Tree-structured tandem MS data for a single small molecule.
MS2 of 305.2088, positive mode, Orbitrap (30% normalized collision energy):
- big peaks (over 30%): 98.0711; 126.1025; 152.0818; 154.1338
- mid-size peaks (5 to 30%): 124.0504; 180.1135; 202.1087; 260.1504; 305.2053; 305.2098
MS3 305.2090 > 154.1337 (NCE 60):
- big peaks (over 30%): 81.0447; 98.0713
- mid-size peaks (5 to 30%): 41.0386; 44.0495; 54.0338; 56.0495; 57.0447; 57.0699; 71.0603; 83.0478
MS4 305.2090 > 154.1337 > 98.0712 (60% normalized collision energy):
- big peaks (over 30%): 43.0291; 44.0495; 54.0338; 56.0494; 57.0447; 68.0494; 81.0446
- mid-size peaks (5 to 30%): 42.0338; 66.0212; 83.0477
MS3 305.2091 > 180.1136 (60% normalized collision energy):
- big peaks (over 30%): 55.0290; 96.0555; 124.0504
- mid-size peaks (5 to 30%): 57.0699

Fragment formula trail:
C15H25N6O+ -(C7H9N3O)-> C8H16N3+ -(C4H8)-> C4H8N3+
C15H25N6O+ -(C6H11N3)-> C9H14N3O+
ADDUCT	[M+H]+
FORMULA	C15H24N6O
SMILES	c1(C)c(NC(=O)Nc2cc(C)n(C(C)CC)n2)c(C)nn1C
